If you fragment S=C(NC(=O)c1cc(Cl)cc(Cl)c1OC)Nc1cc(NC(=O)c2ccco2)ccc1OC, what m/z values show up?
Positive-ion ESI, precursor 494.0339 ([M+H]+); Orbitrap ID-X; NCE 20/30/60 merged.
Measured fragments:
- +++ 30-100%: 202.9663 [C8H5Cl2O2+] 219.9930 [C8H8Cl2NO2+] 233.0923 [C12H13N2O3+] 275.0487 [C13H11N2O3S+]
- ++ 5-30%: 95.0125 [C5H3O2+] 137.0709 [C7H9N2O+] 179.0274 [C8H7N2OS+] 205.9534 217.0736 218.9436
- + 0-5%: 124.0516 139.0056 174.9714 [C7H5Cl2O+] 218.0692 494.0339 [C21H18Cl2N3O5S+]
